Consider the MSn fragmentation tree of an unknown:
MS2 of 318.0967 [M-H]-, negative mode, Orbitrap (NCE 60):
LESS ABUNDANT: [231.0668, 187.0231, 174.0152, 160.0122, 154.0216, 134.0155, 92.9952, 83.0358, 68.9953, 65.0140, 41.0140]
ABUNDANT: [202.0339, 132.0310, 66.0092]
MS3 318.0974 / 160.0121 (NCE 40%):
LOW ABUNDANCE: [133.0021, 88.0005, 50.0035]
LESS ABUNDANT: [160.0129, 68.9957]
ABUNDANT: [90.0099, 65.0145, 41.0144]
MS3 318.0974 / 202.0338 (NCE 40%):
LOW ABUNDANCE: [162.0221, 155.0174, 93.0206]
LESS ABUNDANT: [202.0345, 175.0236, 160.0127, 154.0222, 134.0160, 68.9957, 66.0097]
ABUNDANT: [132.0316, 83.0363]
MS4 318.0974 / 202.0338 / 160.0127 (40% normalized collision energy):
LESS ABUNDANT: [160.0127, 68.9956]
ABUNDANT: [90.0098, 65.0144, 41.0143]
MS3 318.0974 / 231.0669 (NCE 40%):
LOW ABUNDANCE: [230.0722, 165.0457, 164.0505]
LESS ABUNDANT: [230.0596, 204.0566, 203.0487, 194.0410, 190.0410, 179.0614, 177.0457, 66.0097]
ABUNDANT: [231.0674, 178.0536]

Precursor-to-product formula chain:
C15H11F3N5-, minus C9H8 gives C6H3F3N5-, minus CH2N2 gives C5HF3N3-
C15H11F3N5-, minus CH4F3N gives C14H7N4-
Suggest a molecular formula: C15H12F3N5
Candidate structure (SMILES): FC(F)(F)c1cc(NCC2Cc3ccccc32)n2ncnc2n1
Molecule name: N-({bicyclo[4.2.0]octa-1,3,5-trien-7-yl}methyl)-5-(trifluoromethyl)-[1,2,4]triazolo[1,5-a]pyrimidin-7-amine
